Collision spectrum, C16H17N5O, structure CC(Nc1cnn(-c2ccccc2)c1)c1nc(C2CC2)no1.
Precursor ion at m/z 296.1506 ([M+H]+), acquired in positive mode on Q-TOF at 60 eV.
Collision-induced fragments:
77.0392 100 C6H5+
83.0609 42 C4H7N2+
104.0500 40
117.0577 33
91.0547 31
118.0653 21
115.0551 10
116.0498 9
130.0654 9
128.0502 8 C9H6N+
131.0608 8
145.0761 8 C9H9N2+
Collision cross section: 173.6
